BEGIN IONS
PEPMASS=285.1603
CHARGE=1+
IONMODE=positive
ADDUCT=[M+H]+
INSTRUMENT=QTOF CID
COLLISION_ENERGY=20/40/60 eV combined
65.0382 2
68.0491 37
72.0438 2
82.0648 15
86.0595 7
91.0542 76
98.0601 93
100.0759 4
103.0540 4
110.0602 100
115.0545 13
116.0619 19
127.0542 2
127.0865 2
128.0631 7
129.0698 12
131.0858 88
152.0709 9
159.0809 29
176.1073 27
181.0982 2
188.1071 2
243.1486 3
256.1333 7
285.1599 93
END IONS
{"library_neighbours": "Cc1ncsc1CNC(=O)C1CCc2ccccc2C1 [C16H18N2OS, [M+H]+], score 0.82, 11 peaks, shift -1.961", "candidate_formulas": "C8H22FN6O2P (+1.5 ppm), C17H20N2O2 (+1.9 ppm), C7H21FN8OS (-4.5 ppm), C9H25ClN6S (-6.9 ppm); 23 CHNOPSFCl formulas within 10 ppm", "formula": "C17H20N2O2", "diagnostic_ions": "91.0542 = benzyl/tropylium", "smiles": "Cc1noc(C)c1CNC(=O)C1CC(c2ccccc2)C1"}
